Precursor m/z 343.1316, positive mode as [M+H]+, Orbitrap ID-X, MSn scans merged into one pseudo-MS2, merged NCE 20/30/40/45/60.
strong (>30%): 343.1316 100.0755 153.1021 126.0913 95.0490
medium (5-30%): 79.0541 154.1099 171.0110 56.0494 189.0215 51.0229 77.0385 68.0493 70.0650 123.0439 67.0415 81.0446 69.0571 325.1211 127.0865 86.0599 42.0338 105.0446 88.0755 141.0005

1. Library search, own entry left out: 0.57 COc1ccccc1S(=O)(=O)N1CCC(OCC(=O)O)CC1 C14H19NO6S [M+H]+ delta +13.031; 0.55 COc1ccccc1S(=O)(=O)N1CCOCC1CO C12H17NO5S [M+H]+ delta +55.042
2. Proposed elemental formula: C15H22N2O5S
3. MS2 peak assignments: 153.1021 C8H13N2O+, 126.0913 C7H12NO+, 100.0755 C5H10NO+, 95.0490 C6H7O+, 79.0541 C6H7+
4. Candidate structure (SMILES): COc1ccccc1S(=O)(=O)N1CC(O)C(N2CCOCC2)C1
